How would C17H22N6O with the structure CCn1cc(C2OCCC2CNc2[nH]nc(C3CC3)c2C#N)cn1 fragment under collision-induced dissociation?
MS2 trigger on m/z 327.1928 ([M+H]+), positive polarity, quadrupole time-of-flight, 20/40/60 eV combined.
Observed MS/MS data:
Small, <5%: 94.066,107.061,109.077,137.108,179.119. Medium, 5-30%: 121.077,133.053,149.108. Large, >30%: 161.083,167.118.
